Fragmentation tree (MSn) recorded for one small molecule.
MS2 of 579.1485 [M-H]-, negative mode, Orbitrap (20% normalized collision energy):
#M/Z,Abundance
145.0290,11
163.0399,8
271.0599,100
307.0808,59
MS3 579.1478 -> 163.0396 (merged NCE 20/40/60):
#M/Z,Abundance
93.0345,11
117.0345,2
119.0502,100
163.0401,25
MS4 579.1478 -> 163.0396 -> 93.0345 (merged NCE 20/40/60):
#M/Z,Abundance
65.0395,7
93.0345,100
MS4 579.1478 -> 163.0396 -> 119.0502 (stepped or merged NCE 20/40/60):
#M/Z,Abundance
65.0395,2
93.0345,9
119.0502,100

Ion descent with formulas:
C30H27O12- -(C21H20O9)-> C9H7O3- -(C3H2O2)-> C6H5O-
C30H27O12- -(C21H20O9)-> C9H7O3- -(CO2)-> C8H7O-
Q: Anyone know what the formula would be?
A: C30H28O12
Q: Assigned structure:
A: C(=Cc1ccc(O)cc1)C(=O)OC1C(O)C(CO)OC(Oc2cc(O)c3c(c2)OC(c2ccc(O)cc2)CC3=O)C1O
Q: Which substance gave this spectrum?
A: 7-[3-O-(4-Hydroxycinnamoyl)-beta-D-glucopyranosyloxy]-4',5-dihydroxyflavanone
Q: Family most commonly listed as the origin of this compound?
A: Euphorbiaceae
